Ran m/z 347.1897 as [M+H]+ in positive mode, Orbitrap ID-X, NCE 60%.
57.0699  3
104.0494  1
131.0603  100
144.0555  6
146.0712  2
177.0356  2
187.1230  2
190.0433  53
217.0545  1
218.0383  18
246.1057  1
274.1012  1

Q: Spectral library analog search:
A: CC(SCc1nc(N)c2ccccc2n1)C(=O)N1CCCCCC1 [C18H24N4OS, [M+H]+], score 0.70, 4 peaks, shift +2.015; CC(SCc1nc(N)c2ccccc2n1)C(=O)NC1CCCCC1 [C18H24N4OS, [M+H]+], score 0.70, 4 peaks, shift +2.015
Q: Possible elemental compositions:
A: C10H22N10O4 (-0.4 ppm), C18H26N4OS (-0.9 ppm), C15H24F2N4O3 (+2.2 ppm), C12H29Cl2FN6 (+2.7 ppm), C10H25ClF2N8O (+4.7 ppm); 20 CHNOPSFCl formulas within 5 ppm
Q: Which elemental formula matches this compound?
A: C18H26N4OS
Q: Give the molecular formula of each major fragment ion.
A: 218.0383 C10H8N3OS+, 190.0433 C9H8N3S+, 144.0555 C8H6N3+, 131.0603 C8H7N2+
Q: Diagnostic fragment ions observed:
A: 57.0699 = butyl cation
Q: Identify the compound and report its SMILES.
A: CCCCNc1nc(SCC(=O)NC(C)CC)nc2ccccc12
